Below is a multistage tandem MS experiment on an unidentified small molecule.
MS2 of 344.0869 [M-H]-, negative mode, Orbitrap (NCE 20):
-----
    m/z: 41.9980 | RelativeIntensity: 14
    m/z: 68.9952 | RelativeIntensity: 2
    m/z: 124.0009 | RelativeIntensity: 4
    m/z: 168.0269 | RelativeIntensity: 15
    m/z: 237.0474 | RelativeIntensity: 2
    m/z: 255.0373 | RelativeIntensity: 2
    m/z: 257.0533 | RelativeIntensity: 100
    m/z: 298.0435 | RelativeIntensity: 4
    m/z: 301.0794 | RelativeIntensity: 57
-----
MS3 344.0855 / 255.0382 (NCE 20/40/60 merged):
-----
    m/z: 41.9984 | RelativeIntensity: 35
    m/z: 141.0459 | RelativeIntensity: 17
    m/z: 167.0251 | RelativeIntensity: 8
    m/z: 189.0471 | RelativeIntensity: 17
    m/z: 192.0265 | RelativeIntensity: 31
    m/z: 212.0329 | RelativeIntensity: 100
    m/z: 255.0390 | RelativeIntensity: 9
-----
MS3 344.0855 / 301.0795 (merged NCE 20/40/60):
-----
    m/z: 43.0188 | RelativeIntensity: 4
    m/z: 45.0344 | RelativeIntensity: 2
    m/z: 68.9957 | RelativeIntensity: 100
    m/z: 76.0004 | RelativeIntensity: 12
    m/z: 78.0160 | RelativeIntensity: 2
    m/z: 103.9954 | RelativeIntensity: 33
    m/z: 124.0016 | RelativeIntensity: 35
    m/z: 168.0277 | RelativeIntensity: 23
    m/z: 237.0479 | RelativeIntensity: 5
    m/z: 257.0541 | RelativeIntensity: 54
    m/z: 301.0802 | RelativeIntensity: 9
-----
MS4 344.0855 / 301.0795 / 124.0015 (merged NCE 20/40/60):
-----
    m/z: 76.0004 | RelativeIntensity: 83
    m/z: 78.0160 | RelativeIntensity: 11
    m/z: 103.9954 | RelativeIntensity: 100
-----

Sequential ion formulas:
C14H13F3N3O4-, minus C3H7NO2 gives C11H6F3N2O2-
C14H13F3N3O4-, minus CHNO gives C13H12F3N2O3-, minus C10H11NO2 gives C3HF3NO-
Formula: C14H14F3N3O4
Smiles: CCOC(=O)NC1(C(F)(F)F)NC(=O)N(c2ccc(C)cc2)C1=O
